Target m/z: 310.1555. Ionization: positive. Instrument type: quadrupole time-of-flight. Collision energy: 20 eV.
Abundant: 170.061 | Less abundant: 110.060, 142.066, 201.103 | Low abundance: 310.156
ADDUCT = [M+H]+
FORMULA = C18H19N3O2
SMILES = Cc1noc(C)c1CN(C)C(=O)Cc1cccc2cccnc12
